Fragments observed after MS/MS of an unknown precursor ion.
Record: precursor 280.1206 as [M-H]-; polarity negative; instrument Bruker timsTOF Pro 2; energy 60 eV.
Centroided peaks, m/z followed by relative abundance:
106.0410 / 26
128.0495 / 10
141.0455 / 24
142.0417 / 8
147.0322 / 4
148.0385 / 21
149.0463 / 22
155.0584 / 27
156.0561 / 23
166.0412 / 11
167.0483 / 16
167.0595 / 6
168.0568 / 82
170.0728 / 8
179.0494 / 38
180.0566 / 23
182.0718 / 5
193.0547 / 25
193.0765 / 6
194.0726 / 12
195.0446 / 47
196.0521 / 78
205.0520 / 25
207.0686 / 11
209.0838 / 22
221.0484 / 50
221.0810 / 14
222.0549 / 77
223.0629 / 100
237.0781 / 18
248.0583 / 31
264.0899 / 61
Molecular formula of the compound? C15H15N5O. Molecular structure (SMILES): Cc1noc2ncnc(Nc3ccc4c(c3)N(C)CC4)c12. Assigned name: 1-methyl-N-{3-methyl-[1,2]oxazolo[5,4-d]pyrimidin-4-yl}-2,3-dihydro-1H-indol-6-amine.
